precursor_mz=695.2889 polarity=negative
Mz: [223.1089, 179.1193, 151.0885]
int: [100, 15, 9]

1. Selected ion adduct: [2M-H]-
2. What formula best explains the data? C18H21FN2O4
3. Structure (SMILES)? O=C(O)C1CCC(C(=O)N2CCOc3ccc(F)cc3C2)N1C1CC1
4. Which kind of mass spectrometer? Bruker timsTOF Pro 2
5. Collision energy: 60 eV
6. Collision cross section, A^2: 257.9
